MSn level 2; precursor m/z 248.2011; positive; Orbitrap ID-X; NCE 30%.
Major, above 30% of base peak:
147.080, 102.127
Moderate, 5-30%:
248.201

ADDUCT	[M+H]+
NEUTRAL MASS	247.1936
FORMULA	C16H25NO
FRAGMENTS	147.080 C10H11O+, 102.127 C6H16N+
RDBE	5
CLASS	Tetralins
SMILES	CCCN(CCC)C1CCc2cccc(O)c2C1
NAME	8-OH-Dpat
